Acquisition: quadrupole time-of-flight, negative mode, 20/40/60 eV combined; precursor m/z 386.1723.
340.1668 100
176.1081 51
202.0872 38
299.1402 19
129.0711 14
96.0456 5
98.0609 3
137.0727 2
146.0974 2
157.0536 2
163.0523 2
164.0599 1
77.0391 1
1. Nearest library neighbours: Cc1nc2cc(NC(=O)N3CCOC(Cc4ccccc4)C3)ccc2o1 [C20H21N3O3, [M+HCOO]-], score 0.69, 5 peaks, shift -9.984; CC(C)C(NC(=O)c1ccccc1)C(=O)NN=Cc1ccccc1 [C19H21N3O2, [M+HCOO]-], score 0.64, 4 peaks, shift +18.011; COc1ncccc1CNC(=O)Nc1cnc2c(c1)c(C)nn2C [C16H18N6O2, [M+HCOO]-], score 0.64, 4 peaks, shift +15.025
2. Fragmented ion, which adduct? [M+HCOO]-
3. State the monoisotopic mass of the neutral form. 341.1739
4. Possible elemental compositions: C19H23N3O3 (+0.5 ppm), C17H28NO4P (-4.4 ppm), C11H28ClN7OS (-6.9 ppm), C14H29FNO5P (-7.7 ppm), C14H29F2N3S2 (-8.8 ppm); 42 CHNOPSFCl formulas within 10 ppm
5. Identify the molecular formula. C19H23N3O3
6. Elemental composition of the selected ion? C20H24N3O5-
7. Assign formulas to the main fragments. 340.1668 C19H22N3O3-, 299.1402 C17H19N2O3-, 202.0872 C12H12NO2-, 176.1081 C11H14NO-, 129.0711 C10H9-
8. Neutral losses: CH2O2 (formic acid from the adduct) to 340.1668
9. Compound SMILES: Cc1noc(C2CC2)c1NC(=O)NC(c1ccccc1)C1CCCO1
